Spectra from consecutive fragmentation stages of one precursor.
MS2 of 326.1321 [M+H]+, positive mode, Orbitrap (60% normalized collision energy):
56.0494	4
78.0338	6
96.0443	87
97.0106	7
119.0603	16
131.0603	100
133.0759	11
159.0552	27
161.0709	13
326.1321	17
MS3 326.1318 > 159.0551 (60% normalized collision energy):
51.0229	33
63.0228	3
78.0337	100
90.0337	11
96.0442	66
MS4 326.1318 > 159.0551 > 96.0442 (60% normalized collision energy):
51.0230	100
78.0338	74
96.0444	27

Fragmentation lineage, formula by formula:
C18H20N3OS+ -(C9H13NS)-> C9H7N2O+ -(C4HN)-> C5H6NO+
formula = C18H19N3OS
smiles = Cc1nc2ccccn2c1C(=O)N1CCC(c2cccs2)CC1
